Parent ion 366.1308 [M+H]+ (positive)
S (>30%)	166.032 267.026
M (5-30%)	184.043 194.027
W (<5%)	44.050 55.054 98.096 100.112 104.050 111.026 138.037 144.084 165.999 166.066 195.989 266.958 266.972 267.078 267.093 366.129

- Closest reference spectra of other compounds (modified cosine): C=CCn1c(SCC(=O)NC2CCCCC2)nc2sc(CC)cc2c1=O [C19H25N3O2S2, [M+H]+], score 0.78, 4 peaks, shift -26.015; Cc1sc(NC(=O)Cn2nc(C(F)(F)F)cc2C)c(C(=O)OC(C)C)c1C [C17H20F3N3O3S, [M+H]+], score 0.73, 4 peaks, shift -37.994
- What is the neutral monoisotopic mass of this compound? 365.1232
- Identify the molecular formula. C17H23N3O2S2
- Product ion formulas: 267.026 C11H11N2O2S2+; 98.096 C6H12N+
- Deduced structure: Cc1sc2nc(SCC(=O)N3CCCCCC3)n(C)c(=O)c2c1C
- Exam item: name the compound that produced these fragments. 2-{[2-(azepan-1-yl)-2-oxoethyl]sulfanyl}-3,5,6-trimethyl-3H,4H-thieno[2,3-d]pyrimidin-4-one
- MS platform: Orbitrap ID-X
- Which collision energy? NCE 15/20/30/60 merged
